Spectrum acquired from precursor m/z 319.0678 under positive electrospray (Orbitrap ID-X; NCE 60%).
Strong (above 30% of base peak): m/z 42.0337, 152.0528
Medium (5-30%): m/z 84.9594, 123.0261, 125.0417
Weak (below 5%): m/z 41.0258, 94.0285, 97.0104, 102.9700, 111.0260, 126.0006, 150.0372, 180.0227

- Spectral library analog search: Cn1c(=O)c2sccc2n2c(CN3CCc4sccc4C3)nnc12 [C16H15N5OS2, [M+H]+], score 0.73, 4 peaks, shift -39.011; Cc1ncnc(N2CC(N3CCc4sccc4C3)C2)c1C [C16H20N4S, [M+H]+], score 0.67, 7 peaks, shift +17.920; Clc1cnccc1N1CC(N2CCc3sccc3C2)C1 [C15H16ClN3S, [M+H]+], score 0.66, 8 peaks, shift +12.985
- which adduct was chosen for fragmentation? [M+H]+
- Predicted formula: C14H14N4OS2
- Calculated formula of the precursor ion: C14H15N4OS2+
- Formula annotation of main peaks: 152.0528 C8H10NS+; 125.0417 C7H9S+; 123.0261 C7H7S+; 97.0104 C5H5S+; 42.0337 C2H4N+
- Can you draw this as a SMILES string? Cc1cc(=O)n2nc(CN3CCc4sccc4C3)sc2n1
